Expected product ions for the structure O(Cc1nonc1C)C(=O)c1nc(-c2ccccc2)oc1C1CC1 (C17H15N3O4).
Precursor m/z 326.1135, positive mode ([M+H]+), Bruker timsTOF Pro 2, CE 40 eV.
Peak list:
m/e: 103.0549 104.0503 115.0551 116.0516 129.0707 156.0815 184.0764 212.0707
I(rel): 13 18 3 3 8 6 100 4
assignment: - - - [C8H6N+] - [C11H10N+] [C12H10NO+] [C13H10NO2+]
CCS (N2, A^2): 178.0
